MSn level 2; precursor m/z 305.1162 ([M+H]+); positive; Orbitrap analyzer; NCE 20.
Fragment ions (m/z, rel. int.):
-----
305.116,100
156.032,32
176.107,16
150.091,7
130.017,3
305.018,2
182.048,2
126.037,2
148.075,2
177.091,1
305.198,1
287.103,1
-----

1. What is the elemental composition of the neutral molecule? C15H17ClN4O
2. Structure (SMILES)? COc1cccc(N2CCN(c3ncc(Cl)cn3)CC2)c1
3. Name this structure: 5-chloro-2-[4-(3-methoxyphenyl)piperazin-1-yl]pyrimidine
